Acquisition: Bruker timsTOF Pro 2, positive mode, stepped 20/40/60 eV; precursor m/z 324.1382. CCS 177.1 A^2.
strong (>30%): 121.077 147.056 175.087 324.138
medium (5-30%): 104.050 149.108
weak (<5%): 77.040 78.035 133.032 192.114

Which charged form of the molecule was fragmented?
[M+H]+
Q: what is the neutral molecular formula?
C15H21N3O3S
Give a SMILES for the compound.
CC1(NC(=O)Nc2ccc(C3CCC3)cn2)CCS(=O)(=O)C1
